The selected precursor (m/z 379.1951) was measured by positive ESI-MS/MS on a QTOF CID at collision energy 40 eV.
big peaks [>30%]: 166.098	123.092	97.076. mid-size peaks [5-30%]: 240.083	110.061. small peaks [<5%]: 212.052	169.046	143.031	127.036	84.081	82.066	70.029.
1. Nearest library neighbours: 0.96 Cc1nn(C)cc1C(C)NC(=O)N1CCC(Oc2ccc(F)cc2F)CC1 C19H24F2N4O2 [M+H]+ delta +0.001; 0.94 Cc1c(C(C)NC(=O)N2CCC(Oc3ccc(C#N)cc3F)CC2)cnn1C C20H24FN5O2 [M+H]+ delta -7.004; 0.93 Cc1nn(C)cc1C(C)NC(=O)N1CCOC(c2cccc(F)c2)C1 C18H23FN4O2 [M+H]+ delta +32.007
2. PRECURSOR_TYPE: [M+H]+
3. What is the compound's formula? C19H24F2N4O2
4. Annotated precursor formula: C19H25F2N4O2+
5. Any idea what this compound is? 4-(2,4-difluorophenoxy)-N-[1-(1,5-dimethyl-1H-pyrazol-4-yl)ethyl]piperidine-1-carboxamide
6. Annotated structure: Cc1c(C(C)NC(=O)N2CCC(Oc3ccc(F)cc3F)CC2)cnn1C
